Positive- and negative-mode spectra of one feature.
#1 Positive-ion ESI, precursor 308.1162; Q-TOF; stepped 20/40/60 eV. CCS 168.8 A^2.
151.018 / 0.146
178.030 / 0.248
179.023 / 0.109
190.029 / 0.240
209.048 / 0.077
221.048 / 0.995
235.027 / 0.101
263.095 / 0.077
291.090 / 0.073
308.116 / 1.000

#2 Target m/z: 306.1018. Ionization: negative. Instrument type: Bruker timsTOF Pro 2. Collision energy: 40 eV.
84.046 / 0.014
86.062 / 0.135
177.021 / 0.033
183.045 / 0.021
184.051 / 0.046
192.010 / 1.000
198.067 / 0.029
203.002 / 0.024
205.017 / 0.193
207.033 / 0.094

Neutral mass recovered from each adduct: 307.1089 from 308.1162 as [M+H]+, 307.1091 from 306.1018 as [M-H]-.
Chemical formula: C15H18ClN3O2. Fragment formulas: from the [M-H]- precursor, 207.033 C10H8ClN2O-; 205.017 C10H6ClN2O-; 177.021 C9H6ClN2-; 86.062 C4H8NO-. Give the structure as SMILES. COc1ccc2ncc(Cl)c(NCC(C)(C)C(N)=O)c2c1.
